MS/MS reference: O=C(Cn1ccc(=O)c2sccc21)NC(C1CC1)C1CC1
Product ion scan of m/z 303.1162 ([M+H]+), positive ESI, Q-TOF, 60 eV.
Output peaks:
67.0542 5 C5H7+
77.0385 4 C6H5+
79.0545 2 C6H7+
80.0496 3 C5H6N+
97.0112 3
110.0064 5
124.0221 4 C6H6NS+
134.0070 2 C7H4NS+
136.0221 24 C7H6NS+
152.0169 100 C7H6NOS+
164.0167 15 C8H6NOS+
165.0249 25 C8H7NOS+
192.0112 4 C9H6NO2S+
209.0375 7 C9H9N2O2S+
